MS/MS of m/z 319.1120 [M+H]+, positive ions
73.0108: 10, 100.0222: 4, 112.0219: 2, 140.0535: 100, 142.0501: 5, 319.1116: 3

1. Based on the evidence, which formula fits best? C16H18N2O3S
2. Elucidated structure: Cc1cnc(C(C)(C)NC(=O)Cc2ccc(C(=O)O)cc2)s1
3. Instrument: Bruker timsTOF Pro 2
4. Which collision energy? stepped 20/40/60 eV
5. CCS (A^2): 177.4
